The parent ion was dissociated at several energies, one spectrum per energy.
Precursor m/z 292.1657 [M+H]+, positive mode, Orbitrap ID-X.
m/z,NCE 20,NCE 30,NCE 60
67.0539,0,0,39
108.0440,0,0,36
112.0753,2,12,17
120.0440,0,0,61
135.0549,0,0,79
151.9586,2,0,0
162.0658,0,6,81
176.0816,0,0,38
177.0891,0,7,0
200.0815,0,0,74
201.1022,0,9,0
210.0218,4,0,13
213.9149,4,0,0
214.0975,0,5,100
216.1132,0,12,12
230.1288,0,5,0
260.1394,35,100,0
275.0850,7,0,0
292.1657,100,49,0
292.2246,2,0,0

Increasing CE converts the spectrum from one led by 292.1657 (C15H22N3O3+) to one led by 214.0975 (C12H12N3O+).
Which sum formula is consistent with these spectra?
C15H21N3O3
Propose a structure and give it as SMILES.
COC1(CNc2cc(C)nc3onc(C)c23)CCOCC1
